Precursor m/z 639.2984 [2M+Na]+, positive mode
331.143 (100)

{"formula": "C16H21FN2O3", "precursor_ion": "C32H42F2N4NaO6+", "instrument": "Bruker timsTOF Pro 2", "collision_energy": "40 eV", "ccs": "240.4"}
